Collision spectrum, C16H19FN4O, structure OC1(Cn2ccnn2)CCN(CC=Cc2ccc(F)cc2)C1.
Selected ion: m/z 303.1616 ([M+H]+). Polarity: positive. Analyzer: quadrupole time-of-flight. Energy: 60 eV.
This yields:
83.030:6 89.039:4 109.045:69 115.055:100 133.045:63 135.061:33
